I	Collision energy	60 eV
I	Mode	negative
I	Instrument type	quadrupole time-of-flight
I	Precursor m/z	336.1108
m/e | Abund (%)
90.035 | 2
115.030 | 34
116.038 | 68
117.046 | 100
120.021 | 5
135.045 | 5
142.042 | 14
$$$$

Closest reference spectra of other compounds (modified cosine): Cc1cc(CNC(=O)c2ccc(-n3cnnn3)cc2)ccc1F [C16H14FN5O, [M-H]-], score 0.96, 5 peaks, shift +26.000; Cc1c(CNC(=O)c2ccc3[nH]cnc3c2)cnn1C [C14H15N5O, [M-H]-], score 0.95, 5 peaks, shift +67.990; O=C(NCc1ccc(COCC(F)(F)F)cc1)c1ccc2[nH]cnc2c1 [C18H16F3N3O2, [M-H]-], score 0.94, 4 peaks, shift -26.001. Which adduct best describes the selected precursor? [M-H]-. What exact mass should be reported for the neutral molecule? 337.1175. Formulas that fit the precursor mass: C17H15N5O3 (+1.7 ppm), C12H24ClN5S2 (+5.7 ppm), C10H20FN7OS2 (+7.7 ppm), C11H19F4NO6 (+9.6 ppm); 60 CHNOPSFCl formulas within 10 ppm. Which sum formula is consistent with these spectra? C17H15N5O3. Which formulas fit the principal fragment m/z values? 135.045 C8H7O2-. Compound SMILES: O=C(NCc1ccc(C(=O)OC)cc1)c1ccc(-n2cnnn2)cc1.
